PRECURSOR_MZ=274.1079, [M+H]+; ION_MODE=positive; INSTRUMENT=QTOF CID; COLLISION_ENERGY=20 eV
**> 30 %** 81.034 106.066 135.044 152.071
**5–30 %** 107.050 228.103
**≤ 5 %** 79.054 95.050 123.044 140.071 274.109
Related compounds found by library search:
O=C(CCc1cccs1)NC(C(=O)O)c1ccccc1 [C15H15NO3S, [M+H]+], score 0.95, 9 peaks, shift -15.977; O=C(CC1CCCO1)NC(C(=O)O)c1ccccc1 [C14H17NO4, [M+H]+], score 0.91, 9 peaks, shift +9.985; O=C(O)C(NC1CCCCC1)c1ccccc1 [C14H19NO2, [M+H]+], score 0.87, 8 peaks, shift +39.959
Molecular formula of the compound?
C15H15NO4
Identify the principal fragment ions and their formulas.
228.103 C14H14NO2+, 152.071 C8H10NO2+, 135.044 C8H7O2+, 107.050 C7H7O+, 106.066 C7H8N+, 81.034 C5H5O+, 79.054 C6H7+
Unsaturation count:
9
Which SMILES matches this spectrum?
O=C(CCc1ccco1)NC(C(=O)O)c1ccccc1
